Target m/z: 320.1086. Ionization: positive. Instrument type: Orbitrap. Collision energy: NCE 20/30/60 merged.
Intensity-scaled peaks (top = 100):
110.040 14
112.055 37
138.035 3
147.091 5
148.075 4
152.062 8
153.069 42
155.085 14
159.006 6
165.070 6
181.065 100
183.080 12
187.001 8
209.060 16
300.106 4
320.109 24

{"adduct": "[M+H]+", "neutral_mass": "319.1009", "precursor_ion": "C20H15FNO2+", "fragments": "209.060 C14H9O2+, 181.065 C13H9O+, 155.085 C12H11+, 153.069 C12H9+, 112.055 C6H7FN+", "formula": "C20H14FNO2", "rdbe": "14", "groups": "amide; benzene ring; furan; aryl fluoride", "smiles": "O=C(Cc1coc2ccc3ccccc3c12)Nc1ccccc1F"}
